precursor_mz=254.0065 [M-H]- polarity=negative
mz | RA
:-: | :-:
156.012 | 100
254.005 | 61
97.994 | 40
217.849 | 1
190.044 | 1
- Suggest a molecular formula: C9H9N3O2S2
- Give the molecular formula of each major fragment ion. 97.994 C3H2N2S-
- What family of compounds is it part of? Benzene and substituted derivatives / Benzenesulfonamides
- Structure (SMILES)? Nc1ccc(S(=O)(=O)Nc2nccs2)cc1
- Compound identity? sulfathiazole
- MS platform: Orbitrap ID-X
- Collision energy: 20% (normalized)
